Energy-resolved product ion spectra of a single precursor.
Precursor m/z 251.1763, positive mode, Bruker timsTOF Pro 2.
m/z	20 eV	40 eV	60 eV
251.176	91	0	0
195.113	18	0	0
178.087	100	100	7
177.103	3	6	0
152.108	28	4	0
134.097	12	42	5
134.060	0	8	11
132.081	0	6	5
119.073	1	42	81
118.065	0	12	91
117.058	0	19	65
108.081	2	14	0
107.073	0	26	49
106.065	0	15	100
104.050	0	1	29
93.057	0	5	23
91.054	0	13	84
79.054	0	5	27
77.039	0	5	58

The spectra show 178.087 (C10H12NO2+) as the strongest signal at low energy, with 106.065 (C7H8N+) taking its place at high energy.
Selected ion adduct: [M+H]+
Formula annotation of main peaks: 195.113 C10H15N2O2+, 178.087 C10H12NO2+, 152.108 C9H14NO+, 134.097 C9H12N+, 134.060 C8H8NO+, 119.073 C8H9N+, 118.065 C8H8N+, 117.058 C8H7N+
Composition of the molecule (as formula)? C14H22N2O2
Translate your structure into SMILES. CC(CC)NC(=O)c1ccc(NCCO)c(C)c1
Which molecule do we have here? N-(butan-2-yl)-4-[(2-hydroxyethyl)amino]-3-methylbenzamide
